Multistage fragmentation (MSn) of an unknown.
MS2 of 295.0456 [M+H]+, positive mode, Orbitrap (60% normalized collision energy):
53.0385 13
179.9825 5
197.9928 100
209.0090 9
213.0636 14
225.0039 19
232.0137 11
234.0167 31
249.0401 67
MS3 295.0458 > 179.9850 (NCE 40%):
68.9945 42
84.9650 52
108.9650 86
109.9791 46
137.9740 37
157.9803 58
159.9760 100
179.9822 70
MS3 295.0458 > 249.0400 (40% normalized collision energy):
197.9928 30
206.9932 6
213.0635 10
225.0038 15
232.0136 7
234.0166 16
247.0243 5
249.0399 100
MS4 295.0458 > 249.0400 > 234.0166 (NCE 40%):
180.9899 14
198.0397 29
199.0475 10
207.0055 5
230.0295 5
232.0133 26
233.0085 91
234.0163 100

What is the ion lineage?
C11H11ClF3N2O2+ -(C3H8F3N)-> C8H3ClNO2+
C11H11ClF3N2O2+ -(CH2O2)-> C10H9ClF3N2+ -(CH3)-> C9H6ClF3N2+
1. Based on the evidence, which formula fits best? C11H10ClF3N2O2
2. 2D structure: O=C(O)C1CCCN1c1ncc(C(F)(F)F)cc1Cl
3. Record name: 1-[3-chloro-5-(trifluoromethyl)pyridin-2-yl]-pyrrolidine-2-carboxylic acid
